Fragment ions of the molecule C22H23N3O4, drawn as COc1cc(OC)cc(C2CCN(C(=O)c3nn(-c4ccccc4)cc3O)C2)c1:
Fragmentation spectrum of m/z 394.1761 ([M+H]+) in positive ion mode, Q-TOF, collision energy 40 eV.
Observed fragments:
# FAINT (<5%)
104.050
# MODERATE (5-30%)
179.108 [C11H15O2+], 191.108 [C12H15O2+], 208.134 [C12H18NO2+]
# INTENSE (>30%)
187.051 [C10H7N2O2+]
CCS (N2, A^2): 201.6
